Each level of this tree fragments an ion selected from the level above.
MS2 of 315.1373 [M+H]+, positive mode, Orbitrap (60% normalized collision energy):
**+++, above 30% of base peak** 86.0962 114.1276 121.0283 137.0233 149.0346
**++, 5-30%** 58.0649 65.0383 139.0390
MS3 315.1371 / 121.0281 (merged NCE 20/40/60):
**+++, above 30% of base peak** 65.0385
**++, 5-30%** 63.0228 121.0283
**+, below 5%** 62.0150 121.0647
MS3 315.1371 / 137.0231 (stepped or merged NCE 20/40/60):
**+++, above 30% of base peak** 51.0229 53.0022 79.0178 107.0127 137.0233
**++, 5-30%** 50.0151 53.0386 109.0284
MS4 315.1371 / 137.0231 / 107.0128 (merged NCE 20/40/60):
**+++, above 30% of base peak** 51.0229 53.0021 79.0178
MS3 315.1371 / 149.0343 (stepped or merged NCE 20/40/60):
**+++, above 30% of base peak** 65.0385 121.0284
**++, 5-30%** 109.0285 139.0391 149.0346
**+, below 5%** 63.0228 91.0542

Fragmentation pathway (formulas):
C14H23N2O4S+, minus C7H18N2O2S gives C7H5O2+
Formula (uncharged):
C14H22N2O4S
Structure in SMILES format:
CCN(CC)C(C)CNS(=O)(=O)c1ccc2c(c1)OCO2
